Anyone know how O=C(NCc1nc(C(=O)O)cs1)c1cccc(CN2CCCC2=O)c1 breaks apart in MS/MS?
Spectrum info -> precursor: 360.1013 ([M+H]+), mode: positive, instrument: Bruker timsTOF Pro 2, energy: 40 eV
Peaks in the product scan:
119.0496,100%
202.0871,83%
174.0923,7%
91.0540,6%
146.0948,3%
129.0701,2%
